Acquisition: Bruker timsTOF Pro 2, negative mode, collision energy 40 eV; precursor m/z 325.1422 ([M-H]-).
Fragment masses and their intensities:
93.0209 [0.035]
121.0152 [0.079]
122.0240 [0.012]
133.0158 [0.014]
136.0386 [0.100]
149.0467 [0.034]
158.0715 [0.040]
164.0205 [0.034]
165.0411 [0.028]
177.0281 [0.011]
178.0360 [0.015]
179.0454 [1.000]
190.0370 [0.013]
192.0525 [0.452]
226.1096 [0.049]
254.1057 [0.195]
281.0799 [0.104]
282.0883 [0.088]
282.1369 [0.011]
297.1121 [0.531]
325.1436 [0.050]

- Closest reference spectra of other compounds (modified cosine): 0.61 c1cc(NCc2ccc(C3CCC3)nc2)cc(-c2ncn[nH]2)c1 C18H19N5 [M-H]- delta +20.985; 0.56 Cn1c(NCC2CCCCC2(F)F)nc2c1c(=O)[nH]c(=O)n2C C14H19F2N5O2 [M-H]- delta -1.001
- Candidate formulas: C16H18N6O2 (+1.1 ppm), C13H19FN6O3 (-2.4 ppm), C15H23ClN4O2 (-4.5 ppm), C13H24F2N2O3S (+5.8 ppm), C9H23FN8S2 (+7.2 ppm); 45 CHNOPSFCl formulas within 10 ppm
- Proposed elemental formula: C16H18N6O2
- Write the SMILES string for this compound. c1cccnc1C1(CNc2nc3c(=O)[nH]c(=O)n(C)c3[nH]2)CCC1
